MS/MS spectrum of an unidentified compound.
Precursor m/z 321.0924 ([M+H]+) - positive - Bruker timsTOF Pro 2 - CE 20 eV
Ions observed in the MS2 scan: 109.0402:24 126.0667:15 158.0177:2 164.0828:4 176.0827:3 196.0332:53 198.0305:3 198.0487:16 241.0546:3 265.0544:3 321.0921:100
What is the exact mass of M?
320.0840
Precursor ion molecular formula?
C15H15ClFN4O+
Main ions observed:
241.0546 C11H11ClFN2O+, 198.0487 C10H10ClFN+, 196.0332 C10H8ClFN+, 109.0402 C5H5N2O+
Q: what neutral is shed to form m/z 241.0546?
C4H4N2
What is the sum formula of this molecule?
C15H14ClFN4O
Substructures:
amide, aniline nitrogen, benzene ring, pyrrolidine, aryl fluoride, aryl chloride
Structure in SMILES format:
n1ccc(C(=O)NC2CCN(c3ccc(F)c(Cl)c3)C2)cn1
Q: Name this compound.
N-[1-(3-chloro-4-fluorophenyl)pyrrolidin-3-yl]pyridazine-4-carboxamide
